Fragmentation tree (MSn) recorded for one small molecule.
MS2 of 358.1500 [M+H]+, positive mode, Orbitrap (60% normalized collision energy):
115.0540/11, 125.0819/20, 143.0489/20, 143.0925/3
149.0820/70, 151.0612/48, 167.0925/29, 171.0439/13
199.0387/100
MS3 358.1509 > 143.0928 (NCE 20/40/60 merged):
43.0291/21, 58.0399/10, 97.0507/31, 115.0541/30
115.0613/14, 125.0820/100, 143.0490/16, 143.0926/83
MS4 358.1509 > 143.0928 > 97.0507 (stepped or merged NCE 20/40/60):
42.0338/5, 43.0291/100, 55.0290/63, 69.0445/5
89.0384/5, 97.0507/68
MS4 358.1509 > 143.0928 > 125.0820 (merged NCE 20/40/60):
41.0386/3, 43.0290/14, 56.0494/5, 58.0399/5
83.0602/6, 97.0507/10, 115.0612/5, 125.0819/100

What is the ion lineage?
C17H20N5O4+ -(C12H9NO3)-> C5H11N4O+ -(C2H6O)-> C3H5N4+
C17H20N5O4+ -(C12H9NO3)-> C5H11N4O+ -(H2O)-> C5H9N4+
Formula: C17H19N5O4
Smiles: N1C(C)=C(C(N)=O)C(c2ccc3c(c2)OCO3)n2nc(CCCO)nc21
